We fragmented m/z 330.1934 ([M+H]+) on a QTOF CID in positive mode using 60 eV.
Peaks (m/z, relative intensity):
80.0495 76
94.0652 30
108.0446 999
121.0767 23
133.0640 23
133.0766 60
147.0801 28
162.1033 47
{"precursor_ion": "C17H24N5O2+", "formula": "C17H23N5O2", "smiles": "COCc1n[nH]c(C2CN(C(=O)c3cc[nH]c3C)CC2C2CC2)n1"}
